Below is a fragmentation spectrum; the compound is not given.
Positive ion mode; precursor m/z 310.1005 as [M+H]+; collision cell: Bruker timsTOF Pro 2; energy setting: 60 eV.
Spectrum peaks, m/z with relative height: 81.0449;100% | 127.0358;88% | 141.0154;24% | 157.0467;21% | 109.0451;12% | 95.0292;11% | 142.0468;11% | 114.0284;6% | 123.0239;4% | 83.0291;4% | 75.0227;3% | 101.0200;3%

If [M+H]+ is correct, the neutral compound is 310.1005 - 1.0073 = 309.0932 Da.
Of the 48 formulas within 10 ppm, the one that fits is C14H13F2N3O3 (+2.3 ppm, RDBE 9).
My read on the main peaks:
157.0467 C8H7F2O+, loss of C6H7N3O2
142.0468 C7H6F2N+, loss of C7H8N2O3
141.0154 C7H3F2O+, loss of C7H11N3O2
127.0358 C7H5F2+, loss of C7H9N3O3
109.0451 C7H6F+, loss of C7H8FN3O3; fluorobenzyl
95.0292 C6H4F+, loss of C8H10FN3O3
81.0449 C4H5N2+, loss of C10H9F2NO3
Parts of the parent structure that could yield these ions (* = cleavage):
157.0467 *C(=O)C(*)c1cc(F)ccc1F
142.0468 *NC(*)c1cc(F)ccc1F
127.0358 *C(*)c1cc(F)ccc1F
81.0449 *Cn1cccn1
Identified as methyl 2-(2,5-difluorophenyl)-2-[2-(1H-pyrazol-1-yl)acetamido]acetate (C14H13F2N3O3); SMILES: COC(=O)C(NC(=O)Cn1cccn1)c1cc(F)ccc1F
Closely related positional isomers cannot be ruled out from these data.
